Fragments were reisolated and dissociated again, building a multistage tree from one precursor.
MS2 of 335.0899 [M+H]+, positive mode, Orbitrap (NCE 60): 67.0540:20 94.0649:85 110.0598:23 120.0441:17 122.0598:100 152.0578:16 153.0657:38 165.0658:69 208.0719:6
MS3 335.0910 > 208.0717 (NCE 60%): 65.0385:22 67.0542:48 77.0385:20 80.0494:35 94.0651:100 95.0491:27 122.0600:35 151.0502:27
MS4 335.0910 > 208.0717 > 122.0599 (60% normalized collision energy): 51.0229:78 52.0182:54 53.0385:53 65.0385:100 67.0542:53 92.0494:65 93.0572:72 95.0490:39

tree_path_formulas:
C15H16ClN4O3+ -(C6H6ClN)-> C9H10N3O3+ -(C2H2N2O2)-> C7H8NO+
1. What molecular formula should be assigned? C15H15ClN4O3
2. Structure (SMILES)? O=C(Nc1ccccc1Cl)N1CCC(c2cc(=O)[nH]c(=O)[nH]2)C1
